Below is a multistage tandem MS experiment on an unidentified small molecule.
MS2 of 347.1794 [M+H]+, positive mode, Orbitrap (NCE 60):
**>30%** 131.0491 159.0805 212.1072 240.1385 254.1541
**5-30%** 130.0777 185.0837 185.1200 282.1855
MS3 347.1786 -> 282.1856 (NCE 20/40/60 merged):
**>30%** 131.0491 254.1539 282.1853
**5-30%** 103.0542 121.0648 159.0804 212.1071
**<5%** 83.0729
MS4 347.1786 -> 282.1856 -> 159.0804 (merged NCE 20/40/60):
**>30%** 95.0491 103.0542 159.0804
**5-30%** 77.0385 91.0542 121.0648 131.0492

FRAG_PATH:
C19H27N2O2S+ -(H3NOS)-> C19H24NO+ -(C8H13N)-> C11H11O+
FORMULA: C19H26N2O2S
SMILES: N=S1(=O)CCCC2(CCCN2C(=O)c2cccc(C3CCC3)c2)C1
